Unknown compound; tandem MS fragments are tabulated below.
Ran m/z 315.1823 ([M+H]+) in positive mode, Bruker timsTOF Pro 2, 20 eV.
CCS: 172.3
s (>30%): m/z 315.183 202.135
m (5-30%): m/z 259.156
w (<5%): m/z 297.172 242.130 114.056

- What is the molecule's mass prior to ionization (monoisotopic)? 314.1743
- Annotated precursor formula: C17H23N4O2+
- Peak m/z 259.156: C14H19N4O+
- What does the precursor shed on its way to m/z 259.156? C3H4O
- What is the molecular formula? C17H22N4O2
- Degrees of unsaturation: 9
- Notes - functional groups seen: amide; benzene ring; piperidine; imidazole
- Write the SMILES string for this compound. C1CN(C(=O)CNC(=O)CC)CCC1c1nc2ccccc2[nH]1
- Compound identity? N-{2-[4-(1H-1,3-benzodiazol-2-yl)piperidin-1-yl]-2-oxoethyl}propanamide
